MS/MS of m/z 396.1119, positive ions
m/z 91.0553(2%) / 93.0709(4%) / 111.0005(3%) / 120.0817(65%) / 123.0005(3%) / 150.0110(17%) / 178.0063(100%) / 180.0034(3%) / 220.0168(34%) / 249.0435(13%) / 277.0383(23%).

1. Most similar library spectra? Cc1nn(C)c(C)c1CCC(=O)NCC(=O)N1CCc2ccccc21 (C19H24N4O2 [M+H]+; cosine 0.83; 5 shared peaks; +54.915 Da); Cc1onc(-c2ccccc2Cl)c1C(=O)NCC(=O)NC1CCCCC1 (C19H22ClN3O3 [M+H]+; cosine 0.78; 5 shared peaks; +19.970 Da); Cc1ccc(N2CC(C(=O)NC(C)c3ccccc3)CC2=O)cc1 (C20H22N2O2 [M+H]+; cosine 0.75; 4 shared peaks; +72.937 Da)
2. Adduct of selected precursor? [M+H]+
3. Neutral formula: C21H18ClN3O3
4. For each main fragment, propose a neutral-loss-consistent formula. 220.0168 C11H7ClNO2+, 178.0063 C9H5ClNO+, 120.0817 C8H10N+
5. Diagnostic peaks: 91.0553 = benzyl/tropylium
6. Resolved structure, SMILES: Cc1onc(-c2ccccc2Cl)c1C(=O)NCC(=O)N1Cc2ccccc2C1
7. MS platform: Bruker timsTOF Pro 2
8. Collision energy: 20/40/60 eV combined
9. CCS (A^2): 193.8
